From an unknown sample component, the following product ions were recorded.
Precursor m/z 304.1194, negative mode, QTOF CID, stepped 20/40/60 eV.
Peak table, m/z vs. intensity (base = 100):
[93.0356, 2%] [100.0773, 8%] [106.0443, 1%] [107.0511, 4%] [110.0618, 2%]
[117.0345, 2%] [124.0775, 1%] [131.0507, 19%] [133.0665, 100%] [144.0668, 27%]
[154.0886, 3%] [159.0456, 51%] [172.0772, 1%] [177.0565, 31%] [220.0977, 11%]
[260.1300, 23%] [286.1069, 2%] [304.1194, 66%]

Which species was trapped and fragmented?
[M-H]-
Determine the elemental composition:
C16H19NO5
Connectivity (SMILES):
O=C(O)CC1CN(C(=O)C2COc3ccccc3C2)CCO1
